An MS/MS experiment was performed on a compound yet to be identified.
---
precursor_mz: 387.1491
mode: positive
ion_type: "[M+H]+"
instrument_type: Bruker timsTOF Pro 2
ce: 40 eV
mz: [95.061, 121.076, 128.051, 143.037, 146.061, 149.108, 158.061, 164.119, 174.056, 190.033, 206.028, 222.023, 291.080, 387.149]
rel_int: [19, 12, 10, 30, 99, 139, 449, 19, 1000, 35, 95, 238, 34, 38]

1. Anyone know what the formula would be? C19H22N4O3S
2. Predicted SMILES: COc1ccc(S(=O)(=O)N2CCCCC2c2ccnn2C)c2ncccc12
3. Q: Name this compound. 5-methoxy-8-{[2-(1-methyl-1H-pyrazol-5-yl)piperidin-1-yl]sulfonyl}quinoline
